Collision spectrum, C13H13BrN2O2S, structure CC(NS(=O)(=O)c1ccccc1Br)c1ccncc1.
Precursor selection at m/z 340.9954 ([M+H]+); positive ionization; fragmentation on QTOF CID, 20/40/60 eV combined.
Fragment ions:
LARGE, >30%: [121.076]
MEDIUM, 5-30%: [79.042, 80.049, 94.065, 107.060, 340.995]
SMALL, <5%: [106.065]
